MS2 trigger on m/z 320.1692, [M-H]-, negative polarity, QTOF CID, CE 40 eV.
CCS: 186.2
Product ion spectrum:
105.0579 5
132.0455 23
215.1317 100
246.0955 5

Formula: C18H27NO2S
Name: N-{3-[(2-methylpropane-2-sulfinyl)methyl]phenyl}cyclohexanecarboxamide
Smiles: CC(C)(C)S(=O)Cc1cccc(NC(=O)C2CCCCC2)c1
